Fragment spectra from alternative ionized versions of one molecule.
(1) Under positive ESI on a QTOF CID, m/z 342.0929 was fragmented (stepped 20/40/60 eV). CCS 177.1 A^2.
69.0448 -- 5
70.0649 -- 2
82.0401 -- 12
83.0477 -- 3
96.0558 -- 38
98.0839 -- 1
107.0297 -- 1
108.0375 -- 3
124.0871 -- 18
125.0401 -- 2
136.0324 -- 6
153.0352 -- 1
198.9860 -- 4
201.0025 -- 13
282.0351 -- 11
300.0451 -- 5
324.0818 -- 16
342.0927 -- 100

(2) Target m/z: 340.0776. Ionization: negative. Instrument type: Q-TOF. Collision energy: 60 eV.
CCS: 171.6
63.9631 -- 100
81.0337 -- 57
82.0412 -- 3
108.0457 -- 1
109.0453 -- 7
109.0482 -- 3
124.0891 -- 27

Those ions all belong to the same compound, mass 341.0856 from 342.0929 as [M+H]+; 341.0849 from 340.0776 as [M-H]-.
1. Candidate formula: C14H16FN3O4S
2. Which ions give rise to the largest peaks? from the [M-H]- precursor, 109.0453 C7H6F-; 82.0412 C3H4N3-; 63.9631 O2S-
3. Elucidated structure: CCCn1cc(NS(=O)(=O)c2cc(C(=O)O)cc(F)c2C)cn1
